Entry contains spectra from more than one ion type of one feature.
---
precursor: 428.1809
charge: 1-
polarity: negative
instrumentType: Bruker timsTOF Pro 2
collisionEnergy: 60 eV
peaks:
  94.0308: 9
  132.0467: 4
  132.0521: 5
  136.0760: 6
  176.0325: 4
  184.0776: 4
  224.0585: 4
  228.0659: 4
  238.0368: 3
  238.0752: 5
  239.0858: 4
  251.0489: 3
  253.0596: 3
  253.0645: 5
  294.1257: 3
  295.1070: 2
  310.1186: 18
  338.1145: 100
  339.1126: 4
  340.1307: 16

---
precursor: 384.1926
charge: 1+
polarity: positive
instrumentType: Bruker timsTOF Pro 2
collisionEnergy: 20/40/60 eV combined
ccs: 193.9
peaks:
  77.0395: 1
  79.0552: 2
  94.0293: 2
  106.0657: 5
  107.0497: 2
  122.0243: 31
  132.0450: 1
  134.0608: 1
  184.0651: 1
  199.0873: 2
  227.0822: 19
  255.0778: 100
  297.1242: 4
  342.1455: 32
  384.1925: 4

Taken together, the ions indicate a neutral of 383.1827 from 428.1809 as [M+HCOO]-, 383.1853 from 384.1926 as [M+H]+.
Formula: C21H25N3O4
Fragments: from the [M+H]+ precursor, 342.1455 C18H20N3O4+; 255.0778 C14H11N2O3+; 227.0822 C13H11N2O2+; 122.0243 C6H4NO2+; 106.0657 C7H8N+
Smiles: Cc1ccc(NC(=O)c2ccc(OC(C)C)nc2)cc1C(=O)N1CCOCC1
Name: N-[4-methyl-3-(morpholine-4-carbonyl)phenyl]-6-(propan-2-yloxy)pyridine-3-carboxamide
